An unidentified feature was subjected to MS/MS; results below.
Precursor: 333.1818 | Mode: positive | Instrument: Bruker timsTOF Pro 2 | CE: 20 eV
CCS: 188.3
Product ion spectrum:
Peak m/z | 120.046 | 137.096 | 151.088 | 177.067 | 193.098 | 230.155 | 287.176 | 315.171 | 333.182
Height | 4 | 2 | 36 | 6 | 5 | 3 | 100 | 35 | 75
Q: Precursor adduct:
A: [M+H]+
Q: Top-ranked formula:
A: C18H24N2O4
Q: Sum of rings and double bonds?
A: 8
Q: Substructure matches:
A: carboxylic acid; amide; benzene ring
Q: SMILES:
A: C(=O)(NC)c1ccc(NC(=O)CC2(C(=O)O)CCCCCC2)cc1
Q: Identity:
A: 1-({[4-(methylcarbamoyl)phenyl]carbamoyl}methyl)cycloheptane-1-carboxylic acid
